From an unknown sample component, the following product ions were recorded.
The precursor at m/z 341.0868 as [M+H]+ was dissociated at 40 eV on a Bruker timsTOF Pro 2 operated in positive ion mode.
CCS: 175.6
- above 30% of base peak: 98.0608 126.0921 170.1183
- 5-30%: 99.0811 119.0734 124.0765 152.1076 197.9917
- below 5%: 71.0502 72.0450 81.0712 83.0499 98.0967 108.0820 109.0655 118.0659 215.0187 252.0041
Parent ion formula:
C15H22BrN2O2+
Give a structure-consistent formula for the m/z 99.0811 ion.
C6H11O+
Composition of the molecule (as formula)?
C15H21BrN2O2
Which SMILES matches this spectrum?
CC1OCCCC1C(=O)NCCNc1cccc(Br)c1
Name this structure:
N-{2-[(3-bromophenyl)amino]ethyl}-2-methyloxane-3-carboxamide
